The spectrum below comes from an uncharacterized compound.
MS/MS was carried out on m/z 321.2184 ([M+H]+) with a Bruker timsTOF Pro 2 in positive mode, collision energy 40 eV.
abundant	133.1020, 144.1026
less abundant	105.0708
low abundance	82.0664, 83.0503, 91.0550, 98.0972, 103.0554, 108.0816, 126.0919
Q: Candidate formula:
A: C18H28N2O3
Q: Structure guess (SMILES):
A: CCc1ccc(C(C)NC(=O)C(C)N2CC(O)CC2CO)cc1
